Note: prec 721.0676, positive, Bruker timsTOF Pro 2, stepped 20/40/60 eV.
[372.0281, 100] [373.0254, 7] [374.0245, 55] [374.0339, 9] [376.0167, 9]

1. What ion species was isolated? [2M+Na]+
2. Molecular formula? C16H13Cl2N3O2
3. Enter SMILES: c1(C(C)NC(=O)c2cnc3onc(C)c3c2)ccc(Cl)cc1Cl
4. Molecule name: N-[1-(2,4-dichlorophenyl)ethyl]-3-methyl-[1,2]oxazolo[5,4-b]pyridine-5-carboxamide
